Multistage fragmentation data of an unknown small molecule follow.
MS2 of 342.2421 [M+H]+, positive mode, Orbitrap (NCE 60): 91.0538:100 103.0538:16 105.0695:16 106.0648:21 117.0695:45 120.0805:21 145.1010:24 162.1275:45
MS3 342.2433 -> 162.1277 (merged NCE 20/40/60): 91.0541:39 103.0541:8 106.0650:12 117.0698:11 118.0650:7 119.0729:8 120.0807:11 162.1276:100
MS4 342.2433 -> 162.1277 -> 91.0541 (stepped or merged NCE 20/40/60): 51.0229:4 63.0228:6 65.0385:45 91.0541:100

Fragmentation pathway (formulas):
C22H32NO2+ -(C11H16O2)-> C11H16N+ -(C4H9N)-> C7H7+
What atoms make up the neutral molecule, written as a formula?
C22H31NO2
Structure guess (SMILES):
CCCC(NC(CCC)C(O)c1ccccc1)C(O)c1ccccc1
